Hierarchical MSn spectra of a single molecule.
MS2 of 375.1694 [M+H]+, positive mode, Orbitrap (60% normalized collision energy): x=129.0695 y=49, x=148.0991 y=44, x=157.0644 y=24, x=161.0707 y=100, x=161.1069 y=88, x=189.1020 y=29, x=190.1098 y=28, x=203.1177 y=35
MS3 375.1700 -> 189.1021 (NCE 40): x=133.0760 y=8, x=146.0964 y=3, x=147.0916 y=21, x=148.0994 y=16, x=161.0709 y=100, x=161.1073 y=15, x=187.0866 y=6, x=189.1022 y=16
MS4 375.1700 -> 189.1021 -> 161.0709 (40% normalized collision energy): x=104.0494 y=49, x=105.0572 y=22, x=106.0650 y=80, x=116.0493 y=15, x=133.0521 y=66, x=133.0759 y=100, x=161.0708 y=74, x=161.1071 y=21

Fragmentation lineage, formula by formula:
C23H23N2O3+ -(C12H10O2)-> C11H13N2O+ -(C2H4)-> C9H9N2O+
1. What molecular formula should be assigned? C23H22N2O3
2. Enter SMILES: CC(=O)N1CCCc2ccc(NC(=O)COc3ccc4ccccc4c3)cc21
